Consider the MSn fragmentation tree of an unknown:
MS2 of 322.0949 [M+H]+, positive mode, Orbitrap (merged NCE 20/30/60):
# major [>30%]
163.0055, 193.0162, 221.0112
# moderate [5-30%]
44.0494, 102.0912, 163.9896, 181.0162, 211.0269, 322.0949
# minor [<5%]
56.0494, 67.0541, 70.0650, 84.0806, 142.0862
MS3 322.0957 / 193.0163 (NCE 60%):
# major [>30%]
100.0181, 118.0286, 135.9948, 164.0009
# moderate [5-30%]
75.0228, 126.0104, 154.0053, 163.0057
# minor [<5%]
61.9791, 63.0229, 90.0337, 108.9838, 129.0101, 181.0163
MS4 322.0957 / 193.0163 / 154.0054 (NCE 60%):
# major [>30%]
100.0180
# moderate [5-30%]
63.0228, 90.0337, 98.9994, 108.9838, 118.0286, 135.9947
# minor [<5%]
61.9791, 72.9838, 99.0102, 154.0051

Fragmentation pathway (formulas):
C15H17ClN3O3+, minus C6H11NO2 gives C9H6ClN2O+, minus C2HN gives C7H5ClNO+
Question: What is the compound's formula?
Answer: C15H16ClN3O3
Question: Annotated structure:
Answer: O=C(Cn1cnc2cc(Cl)ccc2c1=O)NCC1CCCO1
